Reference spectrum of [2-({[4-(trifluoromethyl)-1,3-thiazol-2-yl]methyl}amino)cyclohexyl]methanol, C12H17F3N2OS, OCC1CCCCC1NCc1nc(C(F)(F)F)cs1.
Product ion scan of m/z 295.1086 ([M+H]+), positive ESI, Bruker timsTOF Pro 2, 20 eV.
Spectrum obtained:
295.1093 [100.0] (C12H18F3N2OS+)
183.0207 [59.2] (C5H6F3N2S+)
142.1233 [58.1] (C8H16NO+)
95.0861 [9.2] (C7H11+)
153.9940 [7.3] (C4H3F3NS+)
165.9943 [6.9] (C5H3F3NS+)
Ion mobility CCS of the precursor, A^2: 163.6
